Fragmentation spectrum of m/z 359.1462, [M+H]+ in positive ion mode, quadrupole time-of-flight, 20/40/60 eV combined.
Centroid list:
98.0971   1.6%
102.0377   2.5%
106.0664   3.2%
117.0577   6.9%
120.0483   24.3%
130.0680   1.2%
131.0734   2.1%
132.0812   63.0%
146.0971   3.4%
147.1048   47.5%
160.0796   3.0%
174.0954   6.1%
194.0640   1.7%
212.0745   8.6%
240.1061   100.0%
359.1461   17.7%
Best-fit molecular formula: C16H26N2O3S2
Q: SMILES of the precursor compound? CCS(=O)(=O)c1ccc(NCC(C)(C)N2CCS(=O)CC2)cc1
